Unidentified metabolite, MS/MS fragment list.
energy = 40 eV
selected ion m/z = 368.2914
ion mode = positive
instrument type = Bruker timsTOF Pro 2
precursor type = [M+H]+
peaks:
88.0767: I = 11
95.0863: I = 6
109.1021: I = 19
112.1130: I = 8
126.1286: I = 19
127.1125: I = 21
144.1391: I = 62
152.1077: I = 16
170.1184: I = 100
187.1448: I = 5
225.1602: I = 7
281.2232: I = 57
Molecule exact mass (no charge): 367.2835. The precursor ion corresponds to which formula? C20H38N3O3+. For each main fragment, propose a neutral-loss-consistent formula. 281.2232 C16H29N2O2+, 170.1184 C9H16NO2+, 144.1391 C8H18NO+. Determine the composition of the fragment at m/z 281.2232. C16H29N2O2+. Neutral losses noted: C4H9NO (morpholine) to 281.2232. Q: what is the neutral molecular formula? C20H37N3O3. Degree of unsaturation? 4. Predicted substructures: alcohol, tertiary amine, urea, morpholine, pyrrolidine. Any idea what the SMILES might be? CCCC1(CO)CCN(C(=O)NCC2(N3CCOCC3)CCCCC2)C1.
